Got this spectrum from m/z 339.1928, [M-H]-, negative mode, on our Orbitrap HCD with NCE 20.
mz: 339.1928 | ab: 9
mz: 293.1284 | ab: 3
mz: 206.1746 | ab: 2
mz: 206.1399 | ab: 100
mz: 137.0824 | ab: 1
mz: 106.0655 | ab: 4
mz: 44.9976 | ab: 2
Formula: C18H24N6O
Precursor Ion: C18H23N6O-
Fragments: 206.1399 C10H16N5-, 106.0655 C7H8N-
Groups: urea, benzene ring, piperazine
Smiles: Cc1cccc(NC(=O)N2CCN(c3cnnc(N(C)C)c3)CC2)c1
